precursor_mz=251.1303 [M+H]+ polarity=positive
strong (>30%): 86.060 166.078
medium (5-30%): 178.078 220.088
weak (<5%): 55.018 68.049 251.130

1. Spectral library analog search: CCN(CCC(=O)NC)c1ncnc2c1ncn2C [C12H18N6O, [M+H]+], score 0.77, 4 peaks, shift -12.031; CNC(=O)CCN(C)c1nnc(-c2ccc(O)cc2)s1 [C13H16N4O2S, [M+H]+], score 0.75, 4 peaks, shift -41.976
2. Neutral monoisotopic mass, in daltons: 250.1230
3. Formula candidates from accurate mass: C12H15FN4O (+0.1 ppm), C12H23FS2 (+2.0 ppm), C14H19ClN2 (-2.6 ppm), C9H16F2N4O2 (-4.4 ppm); 6 CHNOPSFCl formulas within 5 ppm
4. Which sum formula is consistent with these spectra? C12H15FN4O
5. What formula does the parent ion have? C12H16FN4O+
6. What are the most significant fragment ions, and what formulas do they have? 220.088 C11H11FN3O+, 166.078 C8H9FN3+, 86.060 C4H8NO+
7. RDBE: 7
8. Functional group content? amide; benzene ring; imidazole; aryl fluoride
9. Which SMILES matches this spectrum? n1c(NCCC(=O)NC)n(C)c2cc(F)ccc12
10. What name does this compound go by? 3-[(6-fluoro-1-methyl-1H-1,3-benzodiazol-2-yl)amino]-N-methylpropanamide
11. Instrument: Orbitrap ID-X
12. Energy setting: 30% (normalized)
